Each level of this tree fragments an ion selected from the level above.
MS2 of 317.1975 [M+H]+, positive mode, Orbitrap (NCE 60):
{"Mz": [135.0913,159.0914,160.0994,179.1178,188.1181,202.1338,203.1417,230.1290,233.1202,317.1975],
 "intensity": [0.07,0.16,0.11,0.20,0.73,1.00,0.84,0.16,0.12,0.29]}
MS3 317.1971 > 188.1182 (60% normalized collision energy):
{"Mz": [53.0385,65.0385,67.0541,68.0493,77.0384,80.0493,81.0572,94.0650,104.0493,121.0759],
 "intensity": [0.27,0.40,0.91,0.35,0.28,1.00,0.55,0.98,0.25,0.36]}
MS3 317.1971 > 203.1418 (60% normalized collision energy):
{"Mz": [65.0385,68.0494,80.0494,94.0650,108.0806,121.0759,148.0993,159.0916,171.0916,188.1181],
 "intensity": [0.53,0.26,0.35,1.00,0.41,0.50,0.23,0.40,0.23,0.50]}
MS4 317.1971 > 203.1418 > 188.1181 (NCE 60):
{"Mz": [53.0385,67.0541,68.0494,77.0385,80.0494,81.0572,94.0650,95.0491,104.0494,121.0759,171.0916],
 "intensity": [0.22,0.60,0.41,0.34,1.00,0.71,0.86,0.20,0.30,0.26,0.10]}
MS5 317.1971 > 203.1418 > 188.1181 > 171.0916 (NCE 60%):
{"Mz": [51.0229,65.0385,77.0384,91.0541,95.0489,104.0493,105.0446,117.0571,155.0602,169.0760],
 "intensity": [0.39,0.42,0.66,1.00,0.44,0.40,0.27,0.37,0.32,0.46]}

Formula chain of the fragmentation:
C17H25N4O2+ -(C6H11NO2)-> C11H14N3+
C17H25N4O2+ -(C5H8NO2)-> C12H17N3+ -(CH3)-> C11H14N3+ -(H3N)-> C11H11N2+
FORMULA	C17H24N4O2
SMILES	CN(CC(=O)N1CCOCC1)c1nc(C2CC2)nc2c1CCC2
